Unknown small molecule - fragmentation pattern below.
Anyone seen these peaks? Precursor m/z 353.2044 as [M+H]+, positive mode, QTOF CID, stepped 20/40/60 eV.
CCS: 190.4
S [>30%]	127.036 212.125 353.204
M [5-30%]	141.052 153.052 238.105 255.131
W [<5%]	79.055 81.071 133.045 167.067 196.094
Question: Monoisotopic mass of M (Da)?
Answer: 352.1962
Question: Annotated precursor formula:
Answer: C19H27F2N2O2+
Question: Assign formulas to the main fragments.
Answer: 255.131 C13H17F2N2O+; 238.105 C13H14F2NO+; 212.125 C12H16F2N+; 153.052 C9H7F2+; 141.052 C8H7F2+; 127.036 C7H5F2+; 81.071 C6H9+
Question: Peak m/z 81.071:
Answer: C6H9+
Question: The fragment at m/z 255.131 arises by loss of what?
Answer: C6H10O
Question: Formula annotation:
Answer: C19H26F2N2O2
Question: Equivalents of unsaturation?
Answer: 7
Question: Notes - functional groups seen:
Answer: alcohol, urea, benzene ring, piperidine, aryl fluoride
Question: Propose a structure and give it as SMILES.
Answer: O=C(NC1CCC(O)CC1)N1CCC(Cc2c(F)cccc2F)CC1
Question: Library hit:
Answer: 4-[(2,6-difluorophenyl)methyl]-N-[(1r,4r)-4-hydroxycyclohexyl]piperidine-1-carboxamide
